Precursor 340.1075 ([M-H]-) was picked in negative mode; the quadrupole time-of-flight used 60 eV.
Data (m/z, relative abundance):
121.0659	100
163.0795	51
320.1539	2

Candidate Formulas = C10H17F2N5O6 (+0.3 ppm), C15H20ClN3O4 (+1.6 ppm), C9H21ClN7O3P (+4.6 ppm); 62 CHNOPSFCl formulas within 10 ppm
Formula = C15H20ClN3O4
Smiles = COc1ncc(CNC(=O)CN2CCCCC(O)C2=O)cc1Cl
Name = N-[(5-chloro-6-methoxypyridin-3-yl)methyl]-2-(3-hydroxy-2-oxoazepan-1-yl)acetamide
